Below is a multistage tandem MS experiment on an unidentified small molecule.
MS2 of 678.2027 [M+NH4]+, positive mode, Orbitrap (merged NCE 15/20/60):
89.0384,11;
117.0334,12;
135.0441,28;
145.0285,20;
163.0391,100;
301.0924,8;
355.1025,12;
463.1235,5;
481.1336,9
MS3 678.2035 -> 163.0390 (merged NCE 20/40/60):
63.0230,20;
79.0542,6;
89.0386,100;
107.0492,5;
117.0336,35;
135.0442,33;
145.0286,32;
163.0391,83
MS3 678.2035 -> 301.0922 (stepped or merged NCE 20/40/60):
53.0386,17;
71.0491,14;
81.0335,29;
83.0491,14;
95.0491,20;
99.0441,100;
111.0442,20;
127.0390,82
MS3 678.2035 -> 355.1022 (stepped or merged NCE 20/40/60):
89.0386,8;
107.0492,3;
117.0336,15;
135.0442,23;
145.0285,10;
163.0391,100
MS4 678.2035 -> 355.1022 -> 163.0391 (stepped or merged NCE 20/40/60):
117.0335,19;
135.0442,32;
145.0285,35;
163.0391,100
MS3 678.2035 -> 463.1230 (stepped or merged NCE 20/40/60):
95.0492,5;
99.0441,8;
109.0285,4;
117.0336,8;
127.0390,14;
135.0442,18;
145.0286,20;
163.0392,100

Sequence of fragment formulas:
C31H36NO16+ -(C22H29NO13)-> C9H7O3+
C31H36NO16+ -(C18H19NO8)-> C13H17O8+
C31H36NO16+ -(C15H17NO7)-> C16H19O9+ -(C7H12O6)-> C9H7O3+
C31H36NO16+ -(C9H13NO5)-> C22H23O11+
{"formula": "C31H32O16", "class": "Carboxylic acids and derivatives / Pentacarboxylic acids and derivatives", "smiles": "CC(O)(CC(=O)O)CC(=O)OC1C(OC(=O)C=Cc2ccc(O)c(O)c2)CC(O)(C(=O)O)CC1OC(=O)C=Cc1ccc(O)c(O)c1"}
